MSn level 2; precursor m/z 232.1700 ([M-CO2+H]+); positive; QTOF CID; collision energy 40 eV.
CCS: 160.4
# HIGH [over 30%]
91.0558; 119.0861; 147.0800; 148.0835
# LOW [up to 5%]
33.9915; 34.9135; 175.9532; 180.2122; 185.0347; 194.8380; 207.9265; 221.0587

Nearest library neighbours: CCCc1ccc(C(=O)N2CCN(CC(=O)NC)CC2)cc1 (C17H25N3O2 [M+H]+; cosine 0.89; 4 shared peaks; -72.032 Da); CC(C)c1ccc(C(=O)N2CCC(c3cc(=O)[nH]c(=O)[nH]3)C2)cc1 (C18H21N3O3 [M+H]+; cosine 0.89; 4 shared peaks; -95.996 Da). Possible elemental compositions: C16H21NO3 (+1.5 ppm), C13H22FNO4 (-2.7 ppm), C11H22ClN5O (+4.6 ppm), C9H18FN7O2 (+7.1 ppm); 9 CHNOPSFCl formulas within 10 ppm. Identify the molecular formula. C16H21NO3. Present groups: carboxylic acid; amide; benzene ring. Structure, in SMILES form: CC(C)c1cccc(C(=O)NC(CC2CC2)C(=O)O)c1. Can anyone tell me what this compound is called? 3-cyclopropyl-2-{[3-(propan-2-yl)phenyl]formamido}propanoic acid.
